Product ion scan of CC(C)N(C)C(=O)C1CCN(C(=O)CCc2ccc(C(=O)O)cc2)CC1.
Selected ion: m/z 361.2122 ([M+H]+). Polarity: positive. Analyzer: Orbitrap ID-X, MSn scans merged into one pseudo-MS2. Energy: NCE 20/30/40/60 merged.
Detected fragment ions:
strong (>30%): 361.212 [C20H29N2O4+] 315.207 [C19H27N2O2+] 131.049 [C9H7O+] 112.075 [C6H10NO+] 84.081 [C5H10N+]
medium (5-30%): 343.202 [C20H27N2O3+] 232.133 [C14H18NO2+] 190.086 [C11H12NO2+] 185.165 [C10H21N2O+] 159.044 [C10H7O2+] 149.059 [C9H9O2+] 105.070 [C8H9+] 103.054 [C8H7+] 94.065 [C6H8N+] 74.096 [C4H12N+] 72.081 [C4H10N+] 58.029 [C2H4NO+] 56.049 [C3H6N+] 55.054 [C4H7+]
weak (<5%): 242.118 [C15H16NO2+]
